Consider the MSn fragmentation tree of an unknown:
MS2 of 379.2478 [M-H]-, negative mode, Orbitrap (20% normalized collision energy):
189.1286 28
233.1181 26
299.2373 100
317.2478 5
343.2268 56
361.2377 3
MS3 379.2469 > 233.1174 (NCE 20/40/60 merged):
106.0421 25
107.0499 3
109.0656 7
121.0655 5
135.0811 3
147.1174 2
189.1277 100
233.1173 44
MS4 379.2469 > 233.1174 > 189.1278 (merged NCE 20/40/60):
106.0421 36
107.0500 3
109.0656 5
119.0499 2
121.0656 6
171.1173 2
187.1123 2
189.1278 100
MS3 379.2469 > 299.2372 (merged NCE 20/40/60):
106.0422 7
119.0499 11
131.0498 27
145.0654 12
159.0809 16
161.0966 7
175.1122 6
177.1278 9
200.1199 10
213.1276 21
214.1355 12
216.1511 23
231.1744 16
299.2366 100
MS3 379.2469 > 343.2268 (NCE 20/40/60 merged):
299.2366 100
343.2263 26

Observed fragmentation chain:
C22H35O5- -(C8H18O2)-> C14H17O3- -(CO2)-> C13H17O-
C22H35O5- -(CH4O4)-> C21H31O-
C22H35O5- -(H4O2)-> C22H31O3-
{"formula": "C22H36O5", "class": "Fatty Acyls / Fatty acids and conjugates", "smiles": "CCCCC(C)CC(O)C=CC1C(O)CC(=O)C1CCCCC=CC(=O)O", "name": "Limaprost"}
